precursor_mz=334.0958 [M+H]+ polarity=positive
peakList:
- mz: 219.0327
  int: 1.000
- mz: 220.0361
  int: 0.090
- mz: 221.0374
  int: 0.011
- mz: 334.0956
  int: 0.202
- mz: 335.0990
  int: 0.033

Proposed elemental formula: C16H16ClN3O3. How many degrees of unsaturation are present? 10. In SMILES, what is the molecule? Cc1nn(-c2ccc(Cl)cc2)cc1C(=O)N1CCCC1C(=O)O. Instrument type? Bruker timsTOF Pro 2. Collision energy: 20 eV. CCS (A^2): 180.9.
